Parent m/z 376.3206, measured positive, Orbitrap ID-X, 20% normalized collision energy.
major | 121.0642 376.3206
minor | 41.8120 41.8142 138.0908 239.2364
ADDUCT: [M+H]+
FORMULA: C24H41NO2
CLASS: Benzenoids > Phenol ethers
NAME: N-(3-Methoxybenzyl)palmitamide
SMILES: CCCCCCCCCCCCCCCC(=O)NCc1cccc(OC)c1
